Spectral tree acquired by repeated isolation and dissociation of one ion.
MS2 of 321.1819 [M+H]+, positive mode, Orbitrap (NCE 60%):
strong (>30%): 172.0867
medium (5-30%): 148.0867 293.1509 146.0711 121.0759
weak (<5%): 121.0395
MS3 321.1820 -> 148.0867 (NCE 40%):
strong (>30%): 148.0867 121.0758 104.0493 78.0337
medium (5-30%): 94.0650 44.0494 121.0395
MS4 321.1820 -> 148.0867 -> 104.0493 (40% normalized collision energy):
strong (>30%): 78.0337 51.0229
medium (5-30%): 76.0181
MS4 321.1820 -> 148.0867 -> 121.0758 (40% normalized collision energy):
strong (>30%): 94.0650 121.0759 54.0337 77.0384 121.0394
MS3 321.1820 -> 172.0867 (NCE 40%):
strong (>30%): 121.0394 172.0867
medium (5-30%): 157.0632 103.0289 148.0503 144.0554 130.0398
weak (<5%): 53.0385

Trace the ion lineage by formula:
C18H21N6+ -(C10H11N3)-> C8H10N3+ -(CH4N2)-> C7H6N+
C18H21N6+ -(C10H11N3)-> C8H10N3+ -(CHN)-> C7H9N2+
C18H21N6+ -(C8H11N3)-> C10H10N3+
Determine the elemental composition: C18H20N6. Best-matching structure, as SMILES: N#Cc1cccc(N2CCN(c3cc(C4CCC4)ncn3)CC2)n1.
